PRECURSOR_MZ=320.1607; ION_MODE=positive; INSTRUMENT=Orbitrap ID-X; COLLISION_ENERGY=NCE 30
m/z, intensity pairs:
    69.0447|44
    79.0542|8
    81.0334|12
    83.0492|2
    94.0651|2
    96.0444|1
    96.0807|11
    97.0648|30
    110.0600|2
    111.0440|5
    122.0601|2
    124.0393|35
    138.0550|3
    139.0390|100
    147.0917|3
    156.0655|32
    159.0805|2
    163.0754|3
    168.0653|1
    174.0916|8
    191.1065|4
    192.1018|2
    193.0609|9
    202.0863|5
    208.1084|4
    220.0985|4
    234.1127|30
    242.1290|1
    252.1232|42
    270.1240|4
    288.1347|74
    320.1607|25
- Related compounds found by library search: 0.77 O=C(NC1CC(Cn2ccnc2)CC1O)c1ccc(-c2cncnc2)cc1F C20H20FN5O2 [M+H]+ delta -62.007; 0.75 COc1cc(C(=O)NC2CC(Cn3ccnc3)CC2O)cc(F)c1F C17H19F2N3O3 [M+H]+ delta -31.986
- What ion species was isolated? [M+H]+
- exact_mass_neutral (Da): 319.1532
- Composition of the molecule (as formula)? C16H21N3O4
- Assigned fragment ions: 288.1347 C15H18N3O3+; 139.0390 C7H7O3+; 69.0447 C3H5N2+
- Detected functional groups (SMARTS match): amide; alcohol; methoxy; furan; imidazole
- Compound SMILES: COCc1ccc(C(=O)NC2CC(Cn3ccnc3)CC2O)o1
